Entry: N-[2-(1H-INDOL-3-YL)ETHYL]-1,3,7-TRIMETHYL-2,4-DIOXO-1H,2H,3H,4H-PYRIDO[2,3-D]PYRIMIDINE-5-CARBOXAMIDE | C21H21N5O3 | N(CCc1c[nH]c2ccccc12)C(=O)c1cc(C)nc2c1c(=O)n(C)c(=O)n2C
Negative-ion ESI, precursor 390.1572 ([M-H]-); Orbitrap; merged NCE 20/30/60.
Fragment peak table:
41.998 <0.088> [CNO-]
147.056 <0.064>
190.061 <1.000> [C9H8N3O2-]
204.077 <0.099> [C10H10N3O2-]
333.135 <0.274>
390.157 <0.137> [C21H20N5O3-]
